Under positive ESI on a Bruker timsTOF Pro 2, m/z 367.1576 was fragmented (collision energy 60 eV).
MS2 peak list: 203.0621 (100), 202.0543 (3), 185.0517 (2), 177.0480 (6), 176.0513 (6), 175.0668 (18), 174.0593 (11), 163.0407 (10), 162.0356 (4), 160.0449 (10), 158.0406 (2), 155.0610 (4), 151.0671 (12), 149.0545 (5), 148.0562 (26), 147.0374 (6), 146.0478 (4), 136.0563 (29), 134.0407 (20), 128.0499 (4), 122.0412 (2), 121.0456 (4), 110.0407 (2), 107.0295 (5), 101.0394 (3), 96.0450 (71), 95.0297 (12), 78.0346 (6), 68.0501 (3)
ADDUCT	[M+H]+
FORMULA	C20H19FN4O2
SMILES	Cc1c(C(=O)N2CCC(Oc3cccnc3)C2)cnn1-c1ccc(F)cc1
NAME	3-({1-[1-(4-fluorophenyl)-5-methyl-1H-pyrazole-4-carbonyl]pyrrolidin-3-yl}oxy)pyridine
